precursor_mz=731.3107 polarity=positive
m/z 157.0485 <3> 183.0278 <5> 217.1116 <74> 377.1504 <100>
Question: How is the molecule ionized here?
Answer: [2M+Na]+
Question: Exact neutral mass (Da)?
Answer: 354.1604
Question: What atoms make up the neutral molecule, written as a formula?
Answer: C18H19FN6O
Question: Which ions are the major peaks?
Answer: 217.1116 C11H15FN2Na+; 183.0278 C7H4N4NaO+; 157.0485 C6H6N4Na+
Question: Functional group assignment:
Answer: aniline nitrogen, urea, benzene ring, pyridine, piperidine, aryl fluoride
Question: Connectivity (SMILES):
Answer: N1(c2ccccc2F)CCCC(NC(=O)Nc2nc3ccccn3n2)C1
Question: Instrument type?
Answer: Bruker timsTOF Pro 2
Question: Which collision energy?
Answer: 40 eV
Question: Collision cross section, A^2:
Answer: 277.9
